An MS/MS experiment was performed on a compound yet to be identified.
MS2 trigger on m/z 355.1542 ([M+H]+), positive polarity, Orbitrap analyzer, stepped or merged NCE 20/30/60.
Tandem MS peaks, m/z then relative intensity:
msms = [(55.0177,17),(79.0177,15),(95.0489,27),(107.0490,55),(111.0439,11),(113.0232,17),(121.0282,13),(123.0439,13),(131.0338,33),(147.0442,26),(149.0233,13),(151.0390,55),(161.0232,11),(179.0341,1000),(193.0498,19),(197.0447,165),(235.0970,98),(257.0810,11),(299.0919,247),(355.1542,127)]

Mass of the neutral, [M+H]+ basis: 355.1542 - 1.0073 = 354.1469 Da
Mass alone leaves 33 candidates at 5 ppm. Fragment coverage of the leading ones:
C21H22O5 +0.6 ppm, 100%
C19H24F2O2S +1.2 ppm, 100%
C16H25F3O3S -2.1 ppm, 84%
C18H23FO6 -2.7 ppm, 86%
C14H19FN6O4 +4.9 ppm, 78%
Result: C21H22O5 (+0.6 ppm, RDBE 11). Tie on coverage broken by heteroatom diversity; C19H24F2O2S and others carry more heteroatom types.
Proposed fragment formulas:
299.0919 C17H15O5+, loss of butene (C4H8)
235.0970 C13H15O4+, loss of C8H8O
179.0341 C9H7O4+, loss of C12H16O
151.0390 C8H7O3+, loss of C13H16O2
107.0490 C7H7O+, loss of C14H16O4; hydroxybenzyl
Possible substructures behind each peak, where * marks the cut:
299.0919 *Cc1c(O)cc(OC)c2c1OC(c1ccc(O)cc1)CC2=O
235.0970 *Oc1c(CC=C(C)C)c(O)cc(OC)c1C(*)=O
107.0490 *C(*)c1ccc(O)cc1
Anyone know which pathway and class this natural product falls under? Shikimates and Phenylpropanoids; Flavonoids
The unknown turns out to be Isoxanthohumol(Sophora); its formula is C21H22O5 and its SMILES is COc1cc(O)c(CC=C(C)C)c2c1C(=O)CC(c1ccc(O)cc1)O2.
